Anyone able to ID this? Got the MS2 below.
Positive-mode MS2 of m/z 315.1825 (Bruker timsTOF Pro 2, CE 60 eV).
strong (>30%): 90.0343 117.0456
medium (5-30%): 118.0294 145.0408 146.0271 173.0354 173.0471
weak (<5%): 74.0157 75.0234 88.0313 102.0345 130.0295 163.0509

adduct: [M+H]+
neutral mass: 314.1743
precursor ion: C17H23N4O2+
fragments: 173.0354 C9H5N2O2+, 145.0408 C8H5N2O+, 118.0294 C7H4NO+, 117.0456 C7H5N2+, 90.0343 C6H4N+
formula: C17H22N4O2
rdbe: 9
groups: amide, tertiary amine, benzene ring, piperazine
smiles: CC(C)CN1CCN(C(=O)c2ccc(-c3ncon3)cc2)CC1
